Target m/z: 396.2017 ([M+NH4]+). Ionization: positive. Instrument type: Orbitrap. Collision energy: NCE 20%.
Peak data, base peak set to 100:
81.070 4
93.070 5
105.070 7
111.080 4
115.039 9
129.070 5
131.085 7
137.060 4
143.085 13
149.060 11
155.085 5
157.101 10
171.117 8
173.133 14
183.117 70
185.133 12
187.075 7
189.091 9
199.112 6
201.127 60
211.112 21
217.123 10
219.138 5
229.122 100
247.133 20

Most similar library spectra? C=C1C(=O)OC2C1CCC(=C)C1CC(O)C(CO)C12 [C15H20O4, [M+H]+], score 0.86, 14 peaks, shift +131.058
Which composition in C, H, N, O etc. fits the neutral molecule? C20H26O7
Note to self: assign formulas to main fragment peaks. 247.133 C15H19O3+; 229.122 C15H17O2+; 211.112 C15H15O+; 201.127 C14H17O+; 183.117 C14H15+
Predicted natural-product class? Terpenoids / Sesquiterpenoids
Which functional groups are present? ester; lactone; alcohol
Proposed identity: cnicin
Output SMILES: C=C(C(=O)OC1CC(C)=CCCC(CO)=CC2OC(=O)C(=C)C21)C(O)CO
Which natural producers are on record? Centaurea maculosa, Centaurea affinis, Rhaponticum australe, among others
